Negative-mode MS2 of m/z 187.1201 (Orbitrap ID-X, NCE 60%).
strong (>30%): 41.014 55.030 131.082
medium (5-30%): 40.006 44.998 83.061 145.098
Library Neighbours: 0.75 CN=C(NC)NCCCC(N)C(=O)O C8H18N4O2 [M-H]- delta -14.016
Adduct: [M-H]-
Candidate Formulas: C7H16N4O2 (+0.3 ppm)
Formula: C7H16N4O2
Fragments: 131.082 C5H11N2O2-, 55.030 C2H3N2-, 44.998 CHO2-, 41.014 CHN2-, 40.006 CN2-
